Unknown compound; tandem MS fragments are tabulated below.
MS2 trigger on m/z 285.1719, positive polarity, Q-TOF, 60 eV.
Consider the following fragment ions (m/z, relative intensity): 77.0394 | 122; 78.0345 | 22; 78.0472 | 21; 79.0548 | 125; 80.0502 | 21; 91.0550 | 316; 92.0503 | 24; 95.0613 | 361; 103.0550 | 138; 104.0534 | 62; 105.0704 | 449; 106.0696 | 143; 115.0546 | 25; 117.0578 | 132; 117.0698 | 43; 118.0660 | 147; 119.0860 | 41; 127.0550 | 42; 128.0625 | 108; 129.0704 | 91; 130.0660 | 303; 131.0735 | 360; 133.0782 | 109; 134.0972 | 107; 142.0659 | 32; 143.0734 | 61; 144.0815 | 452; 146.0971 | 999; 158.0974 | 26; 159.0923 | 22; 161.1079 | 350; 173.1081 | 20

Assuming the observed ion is [M+H]+, M is 285.1719 - 1.0073 = 284.1646 Da.
16 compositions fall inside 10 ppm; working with C16H20N4O (+3.2 ppm; RDBE 9).
MS2 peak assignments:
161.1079 C10H13N2+, loss of C6H8N2O
146.0971 C10H12N+, loss of C6H9N3O
144.0815 C10H10N+, loss of C6H11N3O
131.0735 C9H9N+, loss of C7H12N3O
130.0660 C9H8N+, loss of C7H13N3O
118.0660 C8H8N+, loss of C8H13N3O
117.0578 C8H7N+, loss of C8H14N3O
103.0550 C8H7+, loss of C8H14N4O
95.0613 C5H7N2+, loss of C11H14N2O
Substructures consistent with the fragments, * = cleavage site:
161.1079 *NCc1ccc2c(n1)CCCC2
146.0971 *Cc1ccc2c(n1)CCCC2
144.0815 *Cc1ccc2c(n1)CCCC2
131.0735 *c1ccc2c(n1)CCCC2
Verdict: Cc1cnn(CC(=O)NCc2ccc3c(n2)CCCC3)c1 (formula C16H20N4O).
